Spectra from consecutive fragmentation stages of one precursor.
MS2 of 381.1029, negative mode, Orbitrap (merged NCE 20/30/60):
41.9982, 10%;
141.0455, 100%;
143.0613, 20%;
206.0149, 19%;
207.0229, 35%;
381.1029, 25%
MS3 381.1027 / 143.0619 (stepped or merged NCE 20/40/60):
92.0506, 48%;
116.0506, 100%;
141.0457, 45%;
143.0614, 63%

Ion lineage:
C19H17N4O3S-, minus C10H10N2O3S gives C9H7N2-
Precursor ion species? [M-H]-. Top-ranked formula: C19H18N4O3S. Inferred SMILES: NC(=O)C1CCN(S(=O)(=O)c2cnn(-c3ccccc3)c2)c2ccccc21.
